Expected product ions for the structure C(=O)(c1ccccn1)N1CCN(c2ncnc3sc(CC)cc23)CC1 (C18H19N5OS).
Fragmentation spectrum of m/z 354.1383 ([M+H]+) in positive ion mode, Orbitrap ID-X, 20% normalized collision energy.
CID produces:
intense [over 30%] | 354.138 [C18H20N5OS+]
moderate [5 to 30%] | 149.070 [C8H9N2O+],206.074 [C10H12N3S+]
